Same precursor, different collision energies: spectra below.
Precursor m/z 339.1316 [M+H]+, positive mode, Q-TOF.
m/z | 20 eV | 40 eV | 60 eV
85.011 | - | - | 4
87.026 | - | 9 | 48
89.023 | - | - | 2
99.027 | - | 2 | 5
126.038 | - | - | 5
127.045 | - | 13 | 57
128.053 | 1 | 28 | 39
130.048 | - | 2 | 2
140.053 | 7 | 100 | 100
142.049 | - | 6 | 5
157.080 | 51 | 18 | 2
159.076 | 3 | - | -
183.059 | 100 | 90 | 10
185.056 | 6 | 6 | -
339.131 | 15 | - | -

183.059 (C8H11N2OS+) is most intense at low collision energy but is overtaken by 140.053 (C7H10NS+) at high collision energy.
1. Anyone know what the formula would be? C15H22N4OS2
2. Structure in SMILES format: Cc1nc(C)c(CCNC(=O)NCCc2nc(C)c(C)s2)s1
3. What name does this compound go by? 1-[2-(4,5-dimethyl-1,3-thiazol-2-yl)ethyl]-3-[2-(2,4-dimethyl-1,3-thiazol-5-yl)ethyl]urea
